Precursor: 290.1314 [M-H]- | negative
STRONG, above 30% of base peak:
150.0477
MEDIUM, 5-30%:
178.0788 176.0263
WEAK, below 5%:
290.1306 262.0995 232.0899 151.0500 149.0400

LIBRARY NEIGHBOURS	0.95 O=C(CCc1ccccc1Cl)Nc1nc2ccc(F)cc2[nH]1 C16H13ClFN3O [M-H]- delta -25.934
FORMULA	C15H18FN3O2
SMILES	CCn1c(NC(=O)C2CCOC2C)nc2cc(F)ccc21
NAME	N-(1-ethyl-5-fluoro-1H-1,3-benzodiazol-2-yl)-2-methyloxolane-3-carboxamide
INSTRUMENT	Bruker timsTOF Pro 2
COLLISION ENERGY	40 eV
CCS	168.8
